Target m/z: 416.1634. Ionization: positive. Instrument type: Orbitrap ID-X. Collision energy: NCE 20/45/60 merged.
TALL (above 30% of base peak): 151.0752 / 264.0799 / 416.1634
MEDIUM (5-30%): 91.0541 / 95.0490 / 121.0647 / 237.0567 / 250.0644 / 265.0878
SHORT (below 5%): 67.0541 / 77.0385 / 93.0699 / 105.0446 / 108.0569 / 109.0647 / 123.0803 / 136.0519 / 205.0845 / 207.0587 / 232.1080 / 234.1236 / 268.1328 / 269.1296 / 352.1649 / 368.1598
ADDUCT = [M+H]+
FORMULA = C21H25N3O4S
GROUPS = methoxy; thioether; benzene ring; pyridine; pyrimidine
SMILES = CCCc1cnc2c(c1SCc1cc(OC)cc(OC)c1)c(=O)n(C)c(=O)n2C
